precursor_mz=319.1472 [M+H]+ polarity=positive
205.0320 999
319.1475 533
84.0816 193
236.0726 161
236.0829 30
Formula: C17H22N2O2S
Precursor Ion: C17H23N2O2S+
Fragments: 236.0726 C12H14NO2S+; 205.0320 C11H9O2S+; 84.0816 C5H10N+
Smiles: COc1ccc2sc(C(=O)N(C)C3CCNCC3)c(C)c2c1
Instrument: Bruker timsTOF Pro 2
Collision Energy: 20 eV
Ccs: 180.7
